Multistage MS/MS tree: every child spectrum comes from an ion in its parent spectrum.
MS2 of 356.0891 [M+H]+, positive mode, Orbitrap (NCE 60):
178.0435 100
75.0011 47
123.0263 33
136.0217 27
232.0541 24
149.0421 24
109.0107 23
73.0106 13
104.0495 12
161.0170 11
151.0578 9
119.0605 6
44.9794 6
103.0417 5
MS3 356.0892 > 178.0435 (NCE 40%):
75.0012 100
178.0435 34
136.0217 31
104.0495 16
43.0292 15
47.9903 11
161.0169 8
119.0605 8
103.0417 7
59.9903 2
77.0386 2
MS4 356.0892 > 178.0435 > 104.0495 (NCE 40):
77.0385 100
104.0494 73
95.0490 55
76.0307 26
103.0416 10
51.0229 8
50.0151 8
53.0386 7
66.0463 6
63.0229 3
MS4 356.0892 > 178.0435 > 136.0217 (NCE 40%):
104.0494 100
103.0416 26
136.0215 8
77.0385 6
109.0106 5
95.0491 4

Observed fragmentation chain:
C18H18N3OS2+ -(C10H10OS)-> C8H8N3S+ -(CH2N2)-> C7H6NS+
Q: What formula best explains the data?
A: C18H17N3OS2
Q: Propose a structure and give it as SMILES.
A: CCC(Sc1ccccc1)C(=O)Nc1nnc(-c2ccccc2)s1
